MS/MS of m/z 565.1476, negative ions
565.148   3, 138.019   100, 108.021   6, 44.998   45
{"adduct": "[M+HCOO]-", "formula": "C27H24N2O9", "rdbe": "17", "class": "Benzodioxoles", "smiles": "O=C(Oc1ccc([N+](=O)[O-])cc1)N1CCC(C(O)(c2ccc3c(c2)OCO3)c2ccc3c(c2)OCO3)CC1", "instrument": "Orbitrap ID-X", "collision_energy": "stepped or merged NCE 15/20/60"}
